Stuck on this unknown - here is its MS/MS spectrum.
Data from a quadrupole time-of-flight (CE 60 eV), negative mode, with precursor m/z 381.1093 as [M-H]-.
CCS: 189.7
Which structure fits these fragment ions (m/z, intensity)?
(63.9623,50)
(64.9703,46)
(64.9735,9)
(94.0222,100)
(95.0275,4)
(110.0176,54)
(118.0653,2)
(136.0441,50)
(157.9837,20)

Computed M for [M-H]-: 381.1093 + 1.0073 = 382.1166
148 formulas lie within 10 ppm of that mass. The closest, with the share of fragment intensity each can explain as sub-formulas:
C18H20F2N2O3S +0.8 ppm, 100%
C15H21F3N2O4S -2.2 ppm, 100%
C10H24F2N4O5S2 +2.5 ppm, 99%
Fragment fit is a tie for C18H20F2N2O3S and C15H21F3N2O4S. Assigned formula C18H20F2N2O3S (+0.8 ppm, RDBE 9).
Fragment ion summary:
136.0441 C4H10NO2S-, loss of C14H9F2NO
94.0222 C6H3F-, loss of C12H16FN2O3S
64.9703 HO2S-, loss of C18H18F2N2O
63.9623 O2S-, loss of C18H19F2N2O
Match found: C18H20F2N2O3S / CCN(CC)S(=O)(=O)c1ccc(F)c(C(=O)NCc2ccc(F)cc2)c1
